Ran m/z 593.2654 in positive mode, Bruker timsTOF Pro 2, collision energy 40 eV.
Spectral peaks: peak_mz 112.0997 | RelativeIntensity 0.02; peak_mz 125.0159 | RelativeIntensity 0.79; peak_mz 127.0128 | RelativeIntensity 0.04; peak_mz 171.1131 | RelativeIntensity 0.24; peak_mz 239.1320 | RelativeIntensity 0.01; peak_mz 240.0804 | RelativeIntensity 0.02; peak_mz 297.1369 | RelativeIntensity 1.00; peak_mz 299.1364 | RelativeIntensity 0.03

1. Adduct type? [2M+H]+
2. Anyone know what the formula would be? C15H21ClN2O2
3. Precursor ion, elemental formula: C30H43Cl2N4O4+
4. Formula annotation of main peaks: 297.1369 C15H22ClN2O2+, 171.1131 C8H15N2O2+, 125.0159 C7H6Cl+
5. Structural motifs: amide, secondary amine, benzene ring, piperazine, aryl chloride
6. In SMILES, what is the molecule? CC1CN(C(=O)COCc2ccccc2Cl)CC(C)N1
